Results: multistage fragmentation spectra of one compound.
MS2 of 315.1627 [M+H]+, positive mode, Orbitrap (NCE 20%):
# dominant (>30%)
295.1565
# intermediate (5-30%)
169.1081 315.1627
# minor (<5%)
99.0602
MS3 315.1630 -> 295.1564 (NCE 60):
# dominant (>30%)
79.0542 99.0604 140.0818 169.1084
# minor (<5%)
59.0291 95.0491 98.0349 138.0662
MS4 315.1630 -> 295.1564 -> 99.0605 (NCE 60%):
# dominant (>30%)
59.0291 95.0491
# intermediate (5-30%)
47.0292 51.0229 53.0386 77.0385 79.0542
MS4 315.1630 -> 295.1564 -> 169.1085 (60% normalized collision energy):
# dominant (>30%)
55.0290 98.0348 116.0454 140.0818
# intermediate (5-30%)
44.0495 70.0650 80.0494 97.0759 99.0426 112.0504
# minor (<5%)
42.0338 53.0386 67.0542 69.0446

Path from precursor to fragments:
C14H21F2N4O2+ -(FH)-> C14H20FN4O2+ -(C8H12N4O2)-> C6H8F+
C14H21F2N4O2+ -(FH)-> C14H20FN4O2+ -(C7H7FO)-> C7H13N4O+
1. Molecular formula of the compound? C14H20F2N4O2
2. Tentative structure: O=C(C1CCC(F)(F)CC1)N1CCCC(c2nc(=O)[nH][nH]2)C1
